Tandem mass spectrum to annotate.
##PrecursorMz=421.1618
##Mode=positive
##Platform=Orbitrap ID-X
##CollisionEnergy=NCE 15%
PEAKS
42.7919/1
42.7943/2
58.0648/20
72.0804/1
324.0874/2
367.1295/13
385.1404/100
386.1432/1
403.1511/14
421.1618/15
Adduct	[M+H]+
Formula	C21H28N2O3S2
Smiles	C1(O)(c2ccsc2C(=O)c2sccc2C2(O)CCN(C)CC2)CCN(C)CC1
